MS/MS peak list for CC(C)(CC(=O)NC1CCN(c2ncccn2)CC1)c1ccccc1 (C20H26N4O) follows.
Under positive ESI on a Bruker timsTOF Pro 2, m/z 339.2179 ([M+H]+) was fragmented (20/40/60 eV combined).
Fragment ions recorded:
79.0297; 2
91.0547; 35
108.0561; 29
119.0861; 51
134.0719; 17
162.1033; 59
179.1299; 26
339.2186; 100
